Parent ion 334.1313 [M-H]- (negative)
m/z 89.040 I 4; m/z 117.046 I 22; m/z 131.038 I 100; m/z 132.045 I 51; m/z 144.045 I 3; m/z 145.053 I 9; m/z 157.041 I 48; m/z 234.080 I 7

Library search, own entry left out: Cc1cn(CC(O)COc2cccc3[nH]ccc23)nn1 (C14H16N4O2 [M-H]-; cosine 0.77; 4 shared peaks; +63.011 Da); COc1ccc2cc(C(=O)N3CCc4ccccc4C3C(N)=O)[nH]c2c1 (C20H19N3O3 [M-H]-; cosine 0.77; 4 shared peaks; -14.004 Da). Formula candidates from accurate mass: C12H22ClF4N3O (-0.5 ppm), C18H17N5O2 (+1.0 ppm), C15H21ClF3N3 (+2.9 ppm); 49 CHNOPSFCl formulas within 10 ppm. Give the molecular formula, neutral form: C18H17N5O2. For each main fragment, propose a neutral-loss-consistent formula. 145.053 C7H5N4-; 144.045 C9H6NO-; 132.045 C8H6NO-. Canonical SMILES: OC(COc1cccc2[nH]ccc12)Cn1nnc(-c2ccccc2)n1. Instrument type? Bruker timsTOF Pro 2. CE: 40 eV. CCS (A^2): 183.3.
